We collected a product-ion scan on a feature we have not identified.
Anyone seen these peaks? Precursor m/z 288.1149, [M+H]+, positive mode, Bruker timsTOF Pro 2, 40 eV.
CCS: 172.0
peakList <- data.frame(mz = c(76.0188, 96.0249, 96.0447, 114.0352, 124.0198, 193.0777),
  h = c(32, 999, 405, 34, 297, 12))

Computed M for [M+H]+: 288.1149 - 1.0073 = 287.1076
Accurate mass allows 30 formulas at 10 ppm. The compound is C15H14FN3O2 (+2.2 ppm, 10 rings plus double bonds).
Working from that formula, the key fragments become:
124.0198 C6H3FNO+, loss of C9H12N2O
96.0447 C5H6NO+, loss of C10H9FN2O
96.0249 C5H3FN+, loss of C10H12N2O2
Fragment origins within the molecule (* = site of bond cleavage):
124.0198 *C(=O)c1ccc(F)cn1
96.0447 *Oc1ccncc1
96.0249 *c1ccc(F)cn1
All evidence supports C15H14FN3O2 with the connectivity O=C(c1ccc(F)cn1)N1CCC(Oc2ccncc2)C1.
